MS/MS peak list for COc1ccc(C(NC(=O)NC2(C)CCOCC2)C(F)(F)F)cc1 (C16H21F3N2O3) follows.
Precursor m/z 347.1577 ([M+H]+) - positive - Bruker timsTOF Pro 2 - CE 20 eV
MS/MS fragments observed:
mzs <- c(347.1573, 249.0850, 189.0527, 141.0274, 116.1071, 109.0647, 99.0804, 81.0697)
intensities <- c(27, 999, 699, 55, 107, 136, 131, 26)
annotation <- c("C16H22F3N2O3+", "C10H12F3N2O2+", "C9H8F3O+", "C3H4F3N2O+", "C6H14NO+", "C7H9O+", "C6H11O+", "C6H9+")
